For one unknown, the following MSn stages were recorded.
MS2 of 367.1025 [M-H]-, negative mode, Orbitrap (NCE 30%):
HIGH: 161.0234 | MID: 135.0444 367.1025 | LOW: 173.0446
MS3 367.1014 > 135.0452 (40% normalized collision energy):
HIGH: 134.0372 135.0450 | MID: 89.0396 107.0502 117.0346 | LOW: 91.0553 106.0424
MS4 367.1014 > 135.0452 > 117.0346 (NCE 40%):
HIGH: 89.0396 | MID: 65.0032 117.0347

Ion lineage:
C17H19O9- -(C9H12O7)-> C8H7O2- -(H2O)-> C8H5O-
- Formula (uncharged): C17H20O9
- Best-matching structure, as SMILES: COC(=O)C1(O)CC(O)C(O)C(OC(=O)C=Cc2ccc(O)c(O)c2)C1
- Anyone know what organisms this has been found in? Sinoadina racemosa, Chimarrhis turbinata, Centaurea bracteata, Viburnum dilatatum and 14 more
